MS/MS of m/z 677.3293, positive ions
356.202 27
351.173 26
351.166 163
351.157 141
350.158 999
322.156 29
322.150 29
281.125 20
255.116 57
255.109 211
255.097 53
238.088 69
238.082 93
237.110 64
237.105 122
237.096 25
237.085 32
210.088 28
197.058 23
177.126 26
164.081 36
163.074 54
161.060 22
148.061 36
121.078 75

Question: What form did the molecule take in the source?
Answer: [2M+Na]+
Question: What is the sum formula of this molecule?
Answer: C17H21N5O2
Question: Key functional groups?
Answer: amide; benzene ring
Question: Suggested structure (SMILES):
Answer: CC(=O)N1CCc2ccccc2C1CC(=O)NCc1cnnn1C
Question: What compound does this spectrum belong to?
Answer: 2-(2-acetyl-1,2,3,4-tetrahydroisoquinolin-1-yl)-N-[(1-methyl-1H-1,2,3-triazol-5-yl)methyl]acetamide
Question: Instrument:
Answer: Bruker timsTOF Pro 2
Question: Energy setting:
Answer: 60 eV
Question: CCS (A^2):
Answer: 252.2
